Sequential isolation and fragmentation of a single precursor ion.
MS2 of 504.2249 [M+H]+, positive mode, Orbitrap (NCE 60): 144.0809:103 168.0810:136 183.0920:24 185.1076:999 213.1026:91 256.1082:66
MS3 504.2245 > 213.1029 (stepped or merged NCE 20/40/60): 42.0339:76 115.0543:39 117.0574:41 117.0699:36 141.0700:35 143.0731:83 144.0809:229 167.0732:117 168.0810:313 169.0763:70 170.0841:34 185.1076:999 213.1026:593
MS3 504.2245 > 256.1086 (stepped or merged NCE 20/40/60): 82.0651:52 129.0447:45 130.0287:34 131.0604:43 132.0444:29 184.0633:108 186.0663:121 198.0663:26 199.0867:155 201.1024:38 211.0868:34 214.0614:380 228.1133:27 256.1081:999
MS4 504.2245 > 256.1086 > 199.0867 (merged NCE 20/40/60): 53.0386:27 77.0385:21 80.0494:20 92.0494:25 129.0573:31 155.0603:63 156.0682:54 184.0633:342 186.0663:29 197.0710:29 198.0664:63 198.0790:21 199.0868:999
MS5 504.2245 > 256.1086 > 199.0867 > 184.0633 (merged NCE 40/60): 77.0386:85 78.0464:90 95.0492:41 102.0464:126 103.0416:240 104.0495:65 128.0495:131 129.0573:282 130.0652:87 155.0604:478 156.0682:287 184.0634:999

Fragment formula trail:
C27H30N5O5+ -(C14H17N3O4)-> C13H13N2O+
C27H30N5O5+ -(C13H16N2O3)-> C14H14N3O2+ -(C2H3NO)-> C12H11N2O+ -(CH3)-> C11H8N2O+
Formula: C27H29N5O5
Name: Scequinadoline I
Smiles: CC(C)C1(O)NC(=O)C(CC2(O)c3ccccc3N3C(=O)C(C)(C)NC32)n2c1nc1ccccc1c2=O
Reported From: Pseudallescheria boydii
